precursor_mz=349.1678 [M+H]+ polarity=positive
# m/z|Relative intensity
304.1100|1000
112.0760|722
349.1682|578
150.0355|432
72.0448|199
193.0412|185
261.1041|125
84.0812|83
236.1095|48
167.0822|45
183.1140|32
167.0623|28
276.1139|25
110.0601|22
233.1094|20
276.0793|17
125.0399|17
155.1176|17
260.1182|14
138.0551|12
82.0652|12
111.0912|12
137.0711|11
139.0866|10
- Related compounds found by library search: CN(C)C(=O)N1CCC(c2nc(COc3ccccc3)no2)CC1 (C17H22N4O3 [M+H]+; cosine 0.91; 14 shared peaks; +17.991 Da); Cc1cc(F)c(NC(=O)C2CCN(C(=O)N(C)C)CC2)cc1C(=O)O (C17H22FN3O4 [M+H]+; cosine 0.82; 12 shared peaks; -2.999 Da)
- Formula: C17H21FN4O3
- Major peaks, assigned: 304.1100 C15H15FN3O3+; 261.1041 C14H14FN2O2+; 193.0412 C9H6FN2O2+; 112.0760 C6H10NO+; 84.0812 C5H10N+; 72.0448 C3H6NO+
- Which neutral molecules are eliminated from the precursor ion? C2H7N (dimethylamine or ethylamine) to 304.1100
- Canonical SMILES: CN(C)C(=O)N1CCC(c2nc(COc3cccc(F)c3)no2)CC1
- Compound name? 4-{3-[(3-fluorophenoxy)methyl]-1,2,4-oxadiazol-5-yl}-N,N-dimethylpiperidine-1-carboxamide
- Instrument: Bruker timsTOF Pro 2
- Which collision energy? 20 eV
- Collision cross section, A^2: 176.6
